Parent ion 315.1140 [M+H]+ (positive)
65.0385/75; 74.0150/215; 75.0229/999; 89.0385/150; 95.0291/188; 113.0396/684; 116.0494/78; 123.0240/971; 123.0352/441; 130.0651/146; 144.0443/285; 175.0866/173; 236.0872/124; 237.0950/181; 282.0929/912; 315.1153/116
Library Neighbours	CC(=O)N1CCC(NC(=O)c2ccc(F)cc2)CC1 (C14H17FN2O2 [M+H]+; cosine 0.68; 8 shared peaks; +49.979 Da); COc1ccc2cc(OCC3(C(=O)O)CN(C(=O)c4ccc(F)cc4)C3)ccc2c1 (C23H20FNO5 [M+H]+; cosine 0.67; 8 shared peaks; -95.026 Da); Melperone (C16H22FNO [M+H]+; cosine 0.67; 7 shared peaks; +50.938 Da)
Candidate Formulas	C11H23ClN2O4S (+0.1 ppm), C17H15FN2O3 (+0.2 ppm), C11H21Cl2FN4O (-2.9 ppm), C14H16F2N2O4 (-3.5 ppm), C12H19ClN6S (-4.2 ppm); 28 CHNOPSFCl formulas within 5 ppm
Formula	C17H15FN2O3
Smiles	Cn1cc(C=CC(=O)c2cccc(F)c2)cc1C=CC(=O)NO
Instrument	Orbitrap ID-X, MSn scans merged into one pseudo-MS2
Collision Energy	stepped or merged NCE 20/30/40/60
